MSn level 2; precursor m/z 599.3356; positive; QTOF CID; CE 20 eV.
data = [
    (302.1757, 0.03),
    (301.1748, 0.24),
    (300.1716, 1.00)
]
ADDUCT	[2M+H]+
FORMULA	C17H21N3O2
FRAGMENTS	300.1716 C17H22N3O2+
RDBE	9
